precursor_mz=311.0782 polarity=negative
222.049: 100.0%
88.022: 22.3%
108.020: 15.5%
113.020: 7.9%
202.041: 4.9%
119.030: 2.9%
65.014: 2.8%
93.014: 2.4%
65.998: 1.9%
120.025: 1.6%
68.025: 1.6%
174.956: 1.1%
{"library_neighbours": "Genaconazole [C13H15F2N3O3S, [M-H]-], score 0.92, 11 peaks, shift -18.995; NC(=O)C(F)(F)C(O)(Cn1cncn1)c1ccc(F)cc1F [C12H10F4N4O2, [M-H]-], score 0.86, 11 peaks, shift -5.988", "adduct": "[M-H]-", "candidate_formulas": "C13H14F2N4OS (-0.5 ppm), C14H20Cl2F2O (-1.4 ppm), C10H13ClN8O2 (+1.5 ppm), C10H12F4N4O3 (+3.0 ppm), C14H15F2N2O2P (+5.0 ppm); 30 CHNOPSFCl formulas within 5 ppm", "formula": "C13H14F2N4OS", "fragments": "222.049 C10H6F2N3O-, 113.020 C6H3F2-, 108.020 C4H2N3O-, 88.022 C3H6NS-", "smiles": "C(N)(=S)C(C)C(O)(Cn1cncn1)c1cc(F)ccc1F", "instrument": "Orbitrap ID-X", "collision_energy": "merged NCE 15/20/60"}
